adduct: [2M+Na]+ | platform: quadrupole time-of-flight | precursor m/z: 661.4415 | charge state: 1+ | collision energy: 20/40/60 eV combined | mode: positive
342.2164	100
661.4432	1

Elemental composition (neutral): C18H29N3O2. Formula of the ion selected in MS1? C36H58N6NaO4+.
